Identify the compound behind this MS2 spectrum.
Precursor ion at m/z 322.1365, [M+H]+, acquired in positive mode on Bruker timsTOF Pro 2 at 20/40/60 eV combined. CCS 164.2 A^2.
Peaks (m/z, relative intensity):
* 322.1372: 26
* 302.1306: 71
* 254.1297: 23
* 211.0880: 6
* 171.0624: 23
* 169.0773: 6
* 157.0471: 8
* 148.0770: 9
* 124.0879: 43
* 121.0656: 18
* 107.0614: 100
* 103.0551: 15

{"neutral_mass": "321.1289", "fragments": "302.1306 C16H17FN3O2+; 171.0624 C9H9F2O+; 157.0471 C8H7F2O+", "neutral_losses": "FH (hydrogen fluoride) to 302.1306", "formula": "C16H17F2N3O2", "rdbe": "9", "smiles": "CC(NC(=O)CCc1cccc(OC(F)F)c1)c1cnccn1"}
